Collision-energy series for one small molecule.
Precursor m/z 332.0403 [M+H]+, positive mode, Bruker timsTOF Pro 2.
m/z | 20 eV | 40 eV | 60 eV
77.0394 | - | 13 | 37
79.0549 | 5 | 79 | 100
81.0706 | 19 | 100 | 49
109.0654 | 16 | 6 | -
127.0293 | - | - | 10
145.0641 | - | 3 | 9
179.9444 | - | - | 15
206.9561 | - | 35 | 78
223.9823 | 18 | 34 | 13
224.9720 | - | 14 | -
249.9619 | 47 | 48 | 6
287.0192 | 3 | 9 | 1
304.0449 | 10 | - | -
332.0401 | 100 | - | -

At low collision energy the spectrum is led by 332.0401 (C15H15BrN3O+); at high energy, 79.0549 (C6H7+) takes over.
{"formula": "C15H14BrN3O", "smiles": "C=C1CC(C)(C(=O)Nc2ccc3cc(Br)cnc3n2)C1"}
